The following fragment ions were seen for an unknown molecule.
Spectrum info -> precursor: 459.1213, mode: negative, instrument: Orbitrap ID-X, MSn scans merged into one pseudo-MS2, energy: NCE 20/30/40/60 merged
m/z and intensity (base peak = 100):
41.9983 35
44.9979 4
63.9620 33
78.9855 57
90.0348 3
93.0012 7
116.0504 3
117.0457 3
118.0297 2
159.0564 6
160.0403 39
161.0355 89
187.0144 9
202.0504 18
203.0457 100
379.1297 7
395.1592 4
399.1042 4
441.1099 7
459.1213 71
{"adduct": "[M-H]-", "formula": "C22H24N2O7S", "smiles": "S(C)(=O)(=O)CC(c1ccc(OC)c(OCC)c1)N1C(=O)c2cccc(NC(C)=O)c2C1=O", "name": "Apremilast"}
